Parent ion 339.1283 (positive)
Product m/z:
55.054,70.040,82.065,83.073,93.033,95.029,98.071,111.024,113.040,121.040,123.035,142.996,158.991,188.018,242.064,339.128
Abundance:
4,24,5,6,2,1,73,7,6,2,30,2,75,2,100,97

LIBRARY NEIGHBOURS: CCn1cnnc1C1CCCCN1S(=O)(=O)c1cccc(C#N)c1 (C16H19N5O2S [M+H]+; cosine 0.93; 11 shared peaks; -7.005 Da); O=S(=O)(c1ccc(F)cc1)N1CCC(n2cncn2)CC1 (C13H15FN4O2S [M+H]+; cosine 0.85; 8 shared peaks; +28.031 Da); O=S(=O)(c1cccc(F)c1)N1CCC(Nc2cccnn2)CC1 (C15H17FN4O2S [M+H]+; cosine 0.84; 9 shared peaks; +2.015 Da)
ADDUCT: [M+H]+
NEUTRAL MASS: 338.1213
CANDIDATE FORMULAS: C15H19FN4O2S (-0.7 ppm), C9H18F4N4O5 (-0.9 ppm), C13H13F3N8 (-1.5 ppm), C17H20ClFN2O2 (+3.8 ppm); 36 CHNOPSFCl formulas within 5 ppm
FORMULA: C15H19FN4O2S
SMILES: N1(S(=O)(=O)c2ccccc2F)CCCCC1c1nncn1CC
NAME: 2-(4-ETHYL-4H-1,2,4-TRIAZOL-3-YL)-1-(2-FLUOROBENZENESULFONYL)PIPERIDINE
INSTRUMENT: Orbitrap ID-X
COLLISION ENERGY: merged NCE 20/30/60
